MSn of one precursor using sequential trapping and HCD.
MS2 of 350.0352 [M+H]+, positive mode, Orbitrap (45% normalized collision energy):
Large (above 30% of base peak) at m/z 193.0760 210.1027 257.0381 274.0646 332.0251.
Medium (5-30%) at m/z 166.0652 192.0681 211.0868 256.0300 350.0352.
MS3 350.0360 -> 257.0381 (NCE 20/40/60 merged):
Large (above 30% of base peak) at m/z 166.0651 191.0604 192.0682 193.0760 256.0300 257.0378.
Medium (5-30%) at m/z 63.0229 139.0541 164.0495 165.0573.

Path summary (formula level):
C15H13ClN3O3S+ -(C2H4ClNO)-> C13H9N2O2S+
Empirical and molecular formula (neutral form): C15H12ClN3O3S
Structure, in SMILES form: O=C(CCl)Nc1cccc(NC2=NS(=O)(=O)c3ccccc32)c1
